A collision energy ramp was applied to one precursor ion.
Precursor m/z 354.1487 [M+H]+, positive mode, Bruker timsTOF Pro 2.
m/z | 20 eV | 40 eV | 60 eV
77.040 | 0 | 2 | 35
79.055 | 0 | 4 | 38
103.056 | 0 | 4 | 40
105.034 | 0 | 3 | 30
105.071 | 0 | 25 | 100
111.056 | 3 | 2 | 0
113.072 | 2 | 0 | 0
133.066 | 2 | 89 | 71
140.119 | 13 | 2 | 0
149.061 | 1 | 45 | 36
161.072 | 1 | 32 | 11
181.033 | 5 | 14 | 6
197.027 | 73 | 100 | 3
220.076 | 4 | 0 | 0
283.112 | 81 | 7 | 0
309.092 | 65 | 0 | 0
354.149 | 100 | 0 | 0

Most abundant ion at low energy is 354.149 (C16H24N3O4S+); at high energy it is 105.071 (C8H9+).
Question: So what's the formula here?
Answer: C16H23N3O4S
Question: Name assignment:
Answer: 3-(3,4-dihydro-2H-1-benzopyran-6-sulfonamido)-N-ethylpyrrolidine-1-carboxamide
Question: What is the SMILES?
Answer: CCNC(=O)N1CCC(NS(=O)(=O)c2ccc3c(c2)CCCO3)C1
